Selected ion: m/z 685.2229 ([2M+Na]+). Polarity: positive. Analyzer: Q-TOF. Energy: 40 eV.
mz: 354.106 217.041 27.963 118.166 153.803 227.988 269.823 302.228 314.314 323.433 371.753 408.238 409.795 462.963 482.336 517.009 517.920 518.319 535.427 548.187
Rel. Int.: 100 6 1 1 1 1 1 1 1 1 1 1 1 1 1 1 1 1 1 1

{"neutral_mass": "331.1166", "formula": "C14H19F2N3O2S"}
